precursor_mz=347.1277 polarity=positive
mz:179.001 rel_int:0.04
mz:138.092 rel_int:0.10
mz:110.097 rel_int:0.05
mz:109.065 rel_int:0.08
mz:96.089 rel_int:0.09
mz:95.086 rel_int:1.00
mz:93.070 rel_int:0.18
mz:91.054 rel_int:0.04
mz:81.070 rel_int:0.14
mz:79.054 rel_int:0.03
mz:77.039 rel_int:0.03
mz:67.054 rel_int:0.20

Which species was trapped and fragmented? [M+H]+. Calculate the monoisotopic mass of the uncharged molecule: 346.1197. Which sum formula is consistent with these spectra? C17H19ClN4O2. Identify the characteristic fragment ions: 77.039 = phenyl. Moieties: urea; benzene ring; pyrrolidine; aryl chloride. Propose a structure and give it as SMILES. O=C(NCc1nc(-c2cccc(Cl)c2)no1)N1CCC2(CCC2)C1. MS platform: Bruker timsTOF Pro 2. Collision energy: 40 eV. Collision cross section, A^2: 187.9.
